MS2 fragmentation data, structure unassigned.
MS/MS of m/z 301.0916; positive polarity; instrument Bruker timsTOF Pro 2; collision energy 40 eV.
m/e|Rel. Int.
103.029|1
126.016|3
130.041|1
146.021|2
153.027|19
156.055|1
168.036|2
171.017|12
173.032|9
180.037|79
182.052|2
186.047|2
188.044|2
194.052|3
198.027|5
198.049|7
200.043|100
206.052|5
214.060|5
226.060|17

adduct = [M+H]+
formula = C12H11F3N4O2
groups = amide, nitrile, pyridine, trifluoromethyl
smiles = C(F)(F)(F)c1ccc(C#N)c(N2CC(OCC(N)=O)C2)n1
